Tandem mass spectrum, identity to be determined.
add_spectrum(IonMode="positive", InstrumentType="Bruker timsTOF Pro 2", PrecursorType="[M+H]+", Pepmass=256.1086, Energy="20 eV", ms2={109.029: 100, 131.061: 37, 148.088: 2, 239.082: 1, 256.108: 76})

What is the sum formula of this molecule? C14H13N3O2
Identify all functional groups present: amide, benzene ring, furan, imidazole
Translate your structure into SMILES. Cc1occc1C(=O)NCc1nc2ccccc2[nH]1
